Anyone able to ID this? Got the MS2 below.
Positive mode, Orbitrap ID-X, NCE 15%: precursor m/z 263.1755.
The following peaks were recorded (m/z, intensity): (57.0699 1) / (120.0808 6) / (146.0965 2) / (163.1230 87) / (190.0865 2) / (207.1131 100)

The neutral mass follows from [M+H]+ as 263.1755 - 1.0073 = 262.1682 Da.
Filtering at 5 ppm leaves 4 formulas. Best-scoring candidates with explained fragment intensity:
C15H22N2O2 +0.4 ppm, 100%
C8H22N8S -2.3 ppm, 1%
C10H23ClN6 +3.6 ppm, 1%
C12H23FN2O3 -4.0 ppm, 1%
Fragment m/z 163.1230 (C10H15N2+) is derivable from C15H22N2O2 only; C8H22N8S lacks the atoms for it.
In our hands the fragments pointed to C15H22N2O2: +0.4 ppm, RDBE 6.
With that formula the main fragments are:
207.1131 C11H15N2O2+, loss of butene (C4H8)
163.1230 C10H15N2+, loss of a Boc group, as isobutene + CO2 (C5H8O2)
120.0808 C8H10N+, loss of C7H13NO2
Here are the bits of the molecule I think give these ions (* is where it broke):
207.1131 *OC(=O)N1CCNCC1c1ccccc1
163.1230 *N1CCNCC1c1ccccc1
120.0808 *NCC(*)c1ccccc1
Pretty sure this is tert-Butyl 2-phenylpiperazine-1-carboxylate, C15H22N2O2, SMILES CC(C)(C)OC(=O)N1CCNCC1c1ccccc1.
